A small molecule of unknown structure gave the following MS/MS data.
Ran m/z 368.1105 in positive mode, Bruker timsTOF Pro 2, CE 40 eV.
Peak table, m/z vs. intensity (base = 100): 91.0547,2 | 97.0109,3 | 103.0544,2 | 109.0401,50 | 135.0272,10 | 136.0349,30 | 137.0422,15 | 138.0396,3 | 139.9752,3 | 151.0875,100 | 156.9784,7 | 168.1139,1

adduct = [M+H]+
formula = C16H21N3O3S2
smiles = Cc1cc(C(=O)NC2CC(C)S(=O)(=O)c3sccc32)nn1C(C)C
